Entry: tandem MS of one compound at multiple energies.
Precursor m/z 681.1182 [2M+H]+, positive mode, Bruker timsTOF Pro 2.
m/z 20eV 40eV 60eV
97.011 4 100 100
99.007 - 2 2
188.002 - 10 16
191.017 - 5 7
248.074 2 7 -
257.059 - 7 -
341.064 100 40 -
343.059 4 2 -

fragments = 188.002 C6H6NO4S+; 97.011 C5H5S+
formula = C14H16N2O4S2
smiles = CNS(=O)(=O)c1cc(C(=O)N(Cc2ccsc2)C2CC2)co1
